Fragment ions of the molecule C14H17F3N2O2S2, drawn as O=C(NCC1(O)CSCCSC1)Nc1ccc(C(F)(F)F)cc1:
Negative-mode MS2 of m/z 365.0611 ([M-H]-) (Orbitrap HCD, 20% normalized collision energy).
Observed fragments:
HIGH, 30-100%: m/z 204.015
MID, 5-30%: m/z 160.037,41.998 [CNO-]
